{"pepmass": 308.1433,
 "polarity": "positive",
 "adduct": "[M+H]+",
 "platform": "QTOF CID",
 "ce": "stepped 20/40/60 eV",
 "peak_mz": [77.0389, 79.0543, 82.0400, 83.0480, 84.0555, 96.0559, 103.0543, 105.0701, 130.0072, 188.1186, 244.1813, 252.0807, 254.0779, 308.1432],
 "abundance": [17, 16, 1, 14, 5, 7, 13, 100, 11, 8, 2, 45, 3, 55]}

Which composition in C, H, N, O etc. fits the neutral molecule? C15H21N3O2S. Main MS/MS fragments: 252.0807 C11H14N3O2S+, 130.0072 C3H4N3OS+, 105.0701 C8H9+, 103.0543 C8H7+, 96.0559 C4H6N3+, 84.0555 C3H6N3+, 79.0543 C6H7+, 77.0389 C6H5+. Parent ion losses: C4H8 (butene) to 252.0807. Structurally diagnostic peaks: 77.0389 = phenyl. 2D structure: CC(C)Cn1nccc1NS(=O)(=O)CCc1ccccc1.
